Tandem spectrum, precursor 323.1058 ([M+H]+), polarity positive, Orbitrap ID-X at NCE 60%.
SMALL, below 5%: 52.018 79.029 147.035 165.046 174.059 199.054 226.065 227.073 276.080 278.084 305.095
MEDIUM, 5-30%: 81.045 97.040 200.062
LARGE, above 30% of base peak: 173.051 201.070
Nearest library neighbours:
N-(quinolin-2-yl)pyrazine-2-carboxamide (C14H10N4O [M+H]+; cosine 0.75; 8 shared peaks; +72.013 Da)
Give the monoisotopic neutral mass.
322.0978
Formulas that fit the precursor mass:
C14H20ClFO5 (+0.6 ppm), C13H12F2N6O2 (-1.4 ppm), C10H19ClN6O2S (+2.0 ppm), C16H11FN6O (+2.1 ppm), C7H18Cl2F2N8 (-4.4 ppm); 38 CHNOPSFCl formulas within 5 ppm
Determine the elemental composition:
C16H11FN6O
Which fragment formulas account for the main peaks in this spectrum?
200.062 C11H7FN3+, 81.045 C4H5N2+, 79.029 C4H3N2+
What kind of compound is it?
Organoheterocyclic compounds > Diazanaphthalenes > Benzodiazines
What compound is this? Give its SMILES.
O=C(NNc1nc2cc(F)ccc2n2cccc12)c1cnccn1
